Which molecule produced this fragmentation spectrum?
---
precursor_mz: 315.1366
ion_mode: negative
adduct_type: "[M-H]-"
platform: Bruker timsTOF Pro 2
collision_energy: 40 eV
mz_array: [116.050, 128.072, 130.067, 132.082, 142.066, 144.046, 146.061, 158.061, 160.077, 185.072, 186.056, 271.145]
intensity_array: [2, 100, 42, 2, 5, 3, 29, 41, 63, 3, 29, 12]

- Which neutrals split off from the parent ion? CO2 (carbon dioxide) to 271.145
- What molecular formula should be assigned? C17H20N2O4
- Compound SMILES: O=C(O)C1CCCN(C(=O)CN2C(=O)CCc3ccccc32)C1
